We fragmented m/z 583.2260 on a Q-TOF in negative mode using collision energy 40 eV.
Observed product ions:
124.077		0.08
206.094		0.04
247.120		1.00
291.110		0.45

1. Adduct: [2M-H]-
2. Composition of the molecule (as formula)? C13H16N4O4
3. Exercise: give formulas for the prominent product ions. 291.110 C13H15N4O4-; 247.120 C12H15N4O2-; 124.077 C7H10NO-
4. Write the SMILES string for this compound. Cc1noc(C)c1C(C)C(=O)Nc1cnn(CC(=O)O)c1
